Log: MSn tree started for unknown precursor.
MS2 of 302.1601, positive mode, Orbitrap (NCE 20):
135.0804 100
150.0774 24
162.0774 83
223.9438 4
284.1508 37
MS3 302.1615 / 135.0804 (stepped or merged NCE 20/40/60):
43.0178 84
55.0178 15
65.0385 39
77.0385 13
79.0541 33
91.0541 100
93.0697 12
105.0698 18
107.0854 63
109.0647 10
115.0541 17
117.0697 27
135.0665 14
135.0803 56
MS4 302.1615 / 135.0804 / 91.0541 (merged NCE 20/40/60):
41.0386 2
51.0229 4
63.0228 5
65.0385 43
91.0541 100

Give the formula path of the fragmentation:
C15H20N5O2+, minus C6H9N5O gives C9H11O+, minus C2H4O gives C7H7+
{"adduct": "[M+H]+", "formula": "C15H19N5O2", "smiles": "Cc1cc(C(O)CCNc2ncnc3c2ncn3C)c(C)o1"}
